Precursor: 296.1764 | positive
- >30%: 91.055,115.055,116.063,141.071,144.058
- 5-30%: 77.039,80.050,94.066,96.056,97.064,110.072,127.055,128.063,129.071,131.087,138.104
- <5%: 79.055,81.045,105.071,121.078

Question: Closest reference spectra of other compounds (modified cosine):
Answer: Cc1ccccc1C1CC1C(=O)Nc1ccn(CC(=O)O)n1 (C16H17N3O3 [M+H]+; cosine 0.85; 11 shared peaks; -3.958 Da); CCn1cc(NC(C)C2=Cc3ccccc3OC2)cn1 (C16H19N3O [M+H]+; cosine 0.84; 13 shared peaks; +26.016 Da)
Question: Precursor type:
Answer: [M+H]+
Question: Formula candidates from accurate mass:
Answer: C15H22FN3O2 (-1.6 ppm), C18H21N3O (+2.2 ppm), C17H26ClNO (-4.0 ppm); 15 CHNOPSFCl formulas within 10 ppm
Question: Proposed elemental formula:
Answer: C18H21N3O
Question: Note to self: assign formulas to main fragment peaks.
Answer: 144.058 C8H6N3+, 115.055 C9H7+, 91.055 C7H7+
Question: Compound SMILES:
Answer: Cc1ccccc1C1CC1C(=O)Nc1[nH]nc(C2CC2)c1C
Question: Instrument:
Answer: Bruker timsTOF Pro 2
Question: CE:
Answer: 60 eV
Question: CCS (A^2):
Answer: 181.0
